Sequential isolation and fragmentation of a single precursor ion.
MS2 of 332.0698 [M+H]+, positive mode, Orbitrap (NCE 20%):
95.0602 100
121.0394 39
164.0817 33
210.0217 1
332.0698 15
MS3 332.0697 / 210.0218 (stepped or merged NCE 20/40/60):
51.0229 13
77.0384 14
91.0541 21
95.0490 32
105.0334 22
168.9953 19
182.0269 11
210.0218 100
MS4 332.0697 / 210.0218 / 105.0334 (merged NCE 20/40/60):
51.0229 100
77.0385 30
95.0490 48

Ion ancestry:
C15H14N3O4S+, minus C6H6N2O gives C9H8NO3S+
Q: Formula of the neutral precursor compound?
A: C15H13N3O4S
Q: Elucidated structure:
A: CN1C(C(=O)Nc2ccccn2)=C(O)c2ccccc2S1(=O)=O
Q: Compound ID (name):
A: piroxicam
